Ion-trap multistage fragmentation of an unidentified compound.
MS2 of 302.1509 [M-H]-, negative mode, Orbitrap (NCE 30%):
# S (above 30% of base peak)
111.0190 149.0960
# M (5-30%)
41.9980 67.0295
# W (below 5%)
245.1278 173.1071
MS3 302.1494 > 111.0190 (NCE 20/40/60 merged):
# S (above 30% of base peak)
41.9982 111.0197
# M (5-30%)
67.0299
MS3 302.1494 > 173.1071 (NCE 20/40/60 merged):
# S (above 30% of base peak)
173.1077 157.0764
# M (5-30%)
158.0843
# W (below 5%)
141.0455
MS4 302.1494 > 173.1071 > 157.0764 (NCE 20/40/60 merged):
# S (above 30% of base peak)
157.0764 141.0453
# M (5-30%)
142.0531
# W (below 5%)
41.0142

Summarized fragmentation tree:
C16H20N3O3- -(C12H17NO)-> C4H3N2O2-
Based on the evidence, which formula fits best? C16H21N3O3
In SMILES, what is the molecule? N(C(=O)C(C)Oc1ccc(C(C)(C)C)cc1)c1nonc1C
